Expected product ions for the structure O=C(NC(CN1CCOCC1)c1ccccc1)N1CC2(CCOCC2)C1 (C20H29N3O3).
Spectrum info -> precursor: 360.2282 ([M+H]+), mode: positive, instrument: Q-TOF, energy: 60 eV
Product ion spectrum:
190.124/100
105.071/52
91.055/40
128.056/22
129.070/19
144.082/19
130.067/18
117.071/17
103.055/15
79.055/14
117.058/13
118.065/12
77.039/12
81.071/11
132.081/11
146.097/11
115.055/11
131.073/9
120.082/8
127.055/5
